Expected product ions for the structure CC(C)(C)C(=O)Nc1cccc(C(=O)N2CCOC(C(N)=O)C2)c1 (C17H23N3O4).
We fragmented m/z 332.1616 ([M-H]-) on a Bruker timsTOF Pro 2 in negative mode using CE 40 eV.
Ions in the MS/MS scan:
1) 100.075/5.7%
2) 144.045/5.7%
3) 176.105/15.1%
4) 176.110/100.0%
5) 219.113/73.2%
6) 220.097/94.2%
7) 245.131/28.8%
8) 289.150/5.6%
9) 314.149/6.6%
10) 332.161/23.8%
Collision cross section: 190.3
